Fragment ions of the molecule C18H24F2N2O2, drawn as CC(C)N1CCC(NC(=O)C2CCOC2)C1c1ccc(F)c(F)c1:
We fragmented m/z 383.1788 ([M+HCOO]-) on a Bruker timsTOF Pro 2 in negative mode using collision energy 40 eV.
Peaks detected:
BIG PEAKS	113.021 337.172
MID-SIZE PEAKS	84.047
SMALL PEAKS	93.014
CCS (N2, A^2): 190.7
